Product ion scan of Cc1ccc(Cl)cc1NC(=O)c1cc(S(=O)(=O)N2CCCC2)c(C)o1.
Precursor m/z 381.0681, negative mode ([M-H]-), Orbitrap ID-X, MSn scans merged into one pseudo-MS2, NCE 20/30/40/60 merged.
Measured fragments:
56.9803	2
63.9624	6
64.9702	3
65.0032	100
68.9982	2
80.0267	13
100.9702	4
134.0283	5
143.9887	10
166.0064	5
214.0544	43
381.0673	6
